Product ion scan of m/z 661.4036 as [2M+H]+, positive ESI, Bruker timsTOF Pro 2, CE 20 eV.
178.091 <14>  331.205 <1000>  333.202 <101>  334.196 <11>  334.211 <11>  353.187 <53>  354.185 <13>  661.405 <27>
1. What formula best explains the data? C16H30N2O3S
2. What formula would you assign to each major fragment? 331.205 C16H31N2O3S+
3. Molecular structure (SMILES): C1CC(S(C)(=O)=O)CCC1NC(=O)NC1CCC(C)C(C)C1
